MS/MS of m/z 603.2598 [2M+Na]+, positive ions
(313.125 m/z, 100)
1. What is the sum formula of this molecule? C12H17F3N4O
2. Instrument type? Bruker timsTOF Pro 2
3. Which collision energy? 40 eV
4. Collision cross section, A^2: 240.6
